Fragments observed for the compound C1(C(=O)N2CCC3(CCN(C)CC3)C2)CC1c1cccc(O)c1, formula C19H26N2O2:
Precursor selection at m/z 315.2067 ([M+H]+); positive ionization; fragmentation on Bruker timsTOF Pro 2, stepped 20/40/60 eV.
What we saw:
+++, >30%: [315.2070 [C19H27N2O2+]	133.0655 [C9H9O+]]
++, 5-30%: [105.0707 [C8H9+]	155.1550 [C9H19N2+]	115.0551 [C9H7+]	161.0602 [C10H9O2+]	138.1284 [C9H16N+]	143.0502 [C10H7O+]]
